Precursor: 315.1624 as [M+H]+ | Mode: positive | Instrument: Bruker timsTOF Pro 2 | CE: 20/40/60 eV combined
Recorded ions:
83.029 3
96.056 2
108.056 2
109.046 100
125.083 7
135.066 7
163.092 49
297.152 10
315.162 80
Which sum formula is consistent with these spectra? C17H19FN4O
Structural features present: amide, aniline nitrogen, benzene ring, pyrimidine, aryl fluoride
What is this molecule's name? N-[(4-aminopyrimidin-2-yl)methyl]-1-(3-fluorophenyl)cyclopentane-1-carboxamide
Enter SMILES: Nc1ccnc(CNC(=O)C2(c3cccc(F)c3)CCCC2)n1
